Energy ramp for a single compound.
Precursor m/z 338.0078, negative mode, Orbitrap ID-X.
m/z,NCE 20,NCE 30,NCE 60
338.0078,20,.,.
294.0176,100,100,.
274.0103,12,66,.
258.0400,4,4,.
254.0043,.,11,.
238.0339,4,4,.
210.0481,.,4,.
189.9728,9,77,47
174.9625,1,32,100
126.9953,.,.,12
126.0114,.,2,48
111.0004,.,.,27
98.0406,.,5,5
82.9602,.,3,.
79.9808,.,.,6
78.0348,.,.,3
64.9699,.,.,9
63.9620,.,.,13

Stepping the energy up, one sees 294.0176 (C11H11ClF2NO2S-) lose its lead to 174.9625 (C6H4ClO2S-).
- Which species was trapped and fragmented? [M-H]-
- MolecularFormula: C12H12ClF2NO4S
- Inferred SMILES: O=C(O)c1ccc(S(=O)(=O)NC2CCC(F)(F)C2)c(Cl)c1
